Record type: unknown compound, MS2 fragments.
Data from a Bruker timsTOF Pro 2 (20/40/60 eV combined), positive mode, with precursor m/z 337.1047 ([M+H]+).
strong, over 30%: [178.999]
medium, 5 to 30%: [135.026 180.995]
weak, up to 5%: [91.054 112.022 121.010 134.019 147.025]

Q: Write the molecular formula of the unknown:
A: C16H20N2O2S2
Q: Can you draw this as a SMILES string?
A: O=C(NCCC1CCCO1)NC(c1cccs1)c1cccs1
Q: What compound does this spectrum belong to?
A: 1-[bis(thiophen-2-yl)methyl]-3-[2-(oxolan-2-yl)ethyl]urea
